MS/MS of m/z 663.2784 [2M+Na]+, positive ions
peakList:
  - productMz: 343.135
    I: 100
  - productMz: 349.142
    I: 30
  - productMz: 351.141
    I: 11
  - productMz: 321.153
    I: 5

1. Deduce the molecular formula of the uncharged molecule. C16H18F2N4O
2. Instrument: Bruker timsTOF Pro 2
3. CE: 20 eV
4. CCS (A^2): 249.2
